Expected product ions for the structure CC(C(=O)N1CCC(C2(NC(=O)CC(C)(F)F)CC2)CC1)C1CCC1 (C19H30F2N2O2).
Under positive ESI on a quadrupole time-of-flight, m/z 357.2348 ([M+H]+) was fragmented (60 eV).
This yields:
+++ [over 30%]: [124.1124]
++ [5 to 30%]: [65.0197	79.0539	80.0491	82.0653	83.0855	91.0544	94.0653	95.0725	95.0856	96.0805	107.0305	109.0886	112.1124	122.0966]
+ [up to 5%]: [68.0493	87.0241	93.0699	107.0858	108.0813]
